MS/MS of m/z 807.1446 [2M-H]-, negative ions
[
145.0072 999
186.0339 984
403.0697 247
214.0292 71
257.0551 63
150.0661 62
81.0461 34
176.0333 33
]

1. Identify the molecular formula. C15H15F3N4O4S
2. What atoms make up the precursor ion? C30H29F6N8O8S2-
3. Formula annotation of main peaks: 214.0292 C7H8N3O3S-; 186.0339 C6H8N3O2S-; 81.0461 C4H5N2-
4. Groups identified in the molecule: lactam; sulfonamide; benzene ring; imidazole; trifluoromethyl
5. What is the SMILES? Cn1cnc(S(=O)(=O)NC2CCN(c3cccc(OC(F)(F)F)c3)C2=O)c1
6. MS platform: Bruker timsTOF Pro 2
7. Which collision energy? 60 eV
8. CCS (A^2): 257.4
